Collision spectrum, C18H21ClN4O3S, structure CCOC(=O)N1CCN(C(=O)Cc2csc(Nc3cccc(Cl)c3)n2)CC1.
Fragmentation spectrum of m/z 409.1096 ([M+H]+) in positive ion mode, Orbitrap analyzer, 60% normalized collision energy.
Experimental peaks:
big peaks [>30%]: 188.0400 [C10H8N2S+]	223.0089 [C10H8ClN2S+]. mid-size peaks [5-30%]: 70.0647 [C4H8N+]	71.0600	87.0912 [C4H11N2+]	113.0705 [C5H9N2O+]	159.1123 [C7H15N2O2+]	251.0039 [C11H8ClN2OS+].
